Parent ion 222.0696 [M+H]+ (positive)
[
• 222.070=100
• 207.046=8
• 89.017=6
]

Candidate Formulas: C10H11N3OS (+0.2 ppm), C9H13ClFNO2 (+2.0 ppm), C8H13FNO3P (+2.8 ppm), C7H12FN3O2S (-5.0 ppm)
Formula: C10H11N3OS
Fragments: 207.046 C9H9N3OS+
Groups: methoxy; thioether; benzene ring
Smiles: COc1ccccc1-c1nc(SC)n[nH]1
Instrument: Orbitrap ID-X
Collision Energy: NCE 20%
